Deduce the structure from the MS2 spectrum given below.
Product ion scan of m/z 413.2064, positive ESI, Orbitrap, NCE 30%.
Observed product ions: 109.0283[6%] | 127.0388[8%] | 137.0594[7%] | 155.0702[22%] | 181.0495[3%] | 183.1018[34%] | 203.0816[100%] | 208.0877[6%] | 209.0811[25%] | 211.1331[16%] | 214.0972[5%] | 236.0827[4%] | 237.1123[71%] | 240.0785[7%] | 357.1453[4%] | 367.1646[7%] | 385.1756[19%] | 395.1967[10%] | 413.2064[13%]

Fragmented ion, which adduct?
[M+H]+
What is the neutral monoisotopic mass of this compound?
412.1998
Which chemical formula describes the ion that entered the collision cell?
C23H29N2O5+
Fragment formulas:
237.1123 C13H17O4+; 203.0816 C11H11N2O2+; 183.1018 C10H15O3+
Propose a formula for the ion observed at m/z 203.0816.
C11H11N2O2+
Loss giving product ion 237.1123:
C10H12N2O
What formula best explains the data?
C23H28N2O5
Equivalents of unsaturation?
11
Structural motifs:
amide; lactam; benzene ring
Write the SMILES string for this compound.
CCOc1cc(C(=O)Nc2cccc(N3CCCC3=O)c2)cc(OCC)c1OCC
